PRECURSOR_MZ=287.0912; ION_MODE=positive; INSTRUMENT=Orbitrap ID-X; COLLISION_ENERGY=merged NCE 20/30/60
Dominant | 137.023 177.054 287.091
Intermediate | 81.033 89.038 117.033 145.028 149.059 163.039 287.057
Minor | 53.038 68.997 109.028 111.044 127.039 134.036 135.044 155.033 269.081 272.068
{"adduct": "[M+H]+", "formula": "C16H14O5", "smiles": "COc1cc(C=CC(=O)c2ccc(O)cc2O)ccc1O", "name": "Homobutein"}
